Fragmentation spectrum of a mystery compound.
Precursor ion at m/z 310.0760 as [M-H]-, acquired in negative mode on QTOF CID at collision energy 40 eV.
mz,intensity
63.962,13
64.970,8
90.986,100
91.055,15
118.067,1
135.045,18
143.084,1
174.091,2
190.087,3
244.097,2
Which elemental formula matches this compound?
C14H17NO5S
Which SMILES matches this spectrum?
O=C(O)c1ccc(CCNC(=O)C2CCS(=O)(=O)C2)cc1
